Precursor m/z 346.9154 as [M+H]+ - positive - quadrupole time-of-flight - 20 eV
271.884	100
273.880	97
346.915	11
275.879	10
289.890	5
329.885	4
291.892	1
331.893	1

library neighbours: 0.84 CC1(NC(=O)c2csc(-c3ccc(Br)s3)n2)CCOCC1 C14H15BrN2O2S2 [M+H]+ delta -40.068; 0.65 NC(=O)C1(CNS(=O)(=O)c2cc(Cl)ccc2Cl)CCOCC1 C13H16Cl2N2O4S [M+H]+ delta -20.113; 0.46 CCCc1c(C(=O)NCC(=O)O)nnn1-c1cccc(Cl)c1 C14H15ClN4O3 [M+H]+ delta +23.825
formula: C10H7BrN2O3S2
fragments: 329.885 C10H5BrNO3S2+; 289.890 C8H5BrNO2S2+
smiles: NC(=O)COC(=O)c1csc(-c2cc(Br)cs2)n1
